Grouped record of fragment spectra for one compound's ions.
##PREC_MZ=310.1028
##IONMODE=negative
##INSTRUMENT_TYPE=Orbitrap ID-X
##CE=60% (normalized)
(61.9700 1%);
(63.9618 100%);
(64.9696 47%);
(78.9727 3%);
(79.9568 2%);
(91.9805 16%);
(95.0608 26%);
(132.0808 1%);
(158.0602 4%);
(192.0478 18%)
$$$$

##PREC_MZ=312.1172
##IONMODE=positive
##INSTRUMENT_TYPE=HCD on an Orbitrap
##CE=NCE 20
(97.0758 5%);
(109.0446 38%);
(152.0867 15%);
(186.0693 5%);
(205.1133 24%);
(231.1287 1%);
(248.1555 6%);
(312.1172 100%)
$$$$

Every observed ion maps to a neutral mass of 311.1101 from 310.1028 as [M-H]-, 311.1099 from 312.1172 as [M+H]+.
Give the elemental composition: C14H18FN3O2S
Annotate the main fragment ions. from the [M+H]+ precursor, 186.0693 C7H12N3OS+; 109.0446 C7H6F+; 97.0758 C5H9N2+
Structure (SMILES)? Cc1cc(C)n(CCNS(=O)(=O)Cc2cccc(F)c2)n1
